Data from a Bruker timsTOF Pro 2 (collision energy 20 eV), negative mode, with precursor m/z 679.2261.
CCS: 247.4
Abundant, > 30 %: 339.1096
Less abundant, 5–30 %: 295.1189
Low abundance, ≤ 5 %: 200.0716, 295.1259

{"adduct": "[2M-H]-", "formula": "C17H16N4O4", "fragments": "339.1096 C17H15N4O4-, 200.0716 C12H10NO2-", "smiles": "Cc1c(C(=O)N2Cc3nnc(C)n3CC2C(=O)O)oc2ccccc12"}
